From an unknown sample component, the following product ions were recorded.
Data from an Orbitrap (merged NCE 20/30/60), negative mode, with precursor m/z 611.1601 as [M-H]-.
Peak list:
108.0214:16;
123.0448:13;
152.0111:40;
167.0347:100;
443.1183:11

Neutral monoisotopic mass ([M-H]-): 611.1601 + 1.0073 = 612.1674 Da
5 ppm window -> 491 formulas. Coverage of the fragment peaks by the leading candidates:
C26H35F3O9S2 -0.1 ppm, 100%
C34H25N6O4P -0.2 ppm, 100%
C27H32O16 -2.7 ppm, 100%
Fragment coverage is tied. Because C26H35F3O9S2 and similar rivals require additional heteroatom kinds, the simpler C27H32O16 is chosen (-2.7 ppm; RDBE 12).
What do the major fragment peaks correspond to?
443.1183 C19H23O12-, loss of C8H8O4
167.0347 C8H7O4-, loss of C19H24O12
152.0111 C7H4O4-, loss of C20H27O12
123.0448 C7H7O2-, loss of C20H24O14
108.0214 C6H4O2-, loss of C21H27O14
Which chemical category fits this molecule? Tannins / Hydrolyzable tannins
Candidate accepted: COc1cc(C(=O)OCC2(O)COC(OC3C(Oc4ccc(C(=O)O)cc4OC)OC(CO)C(O)C3O)C2O)ccc1O, C27H32O16.
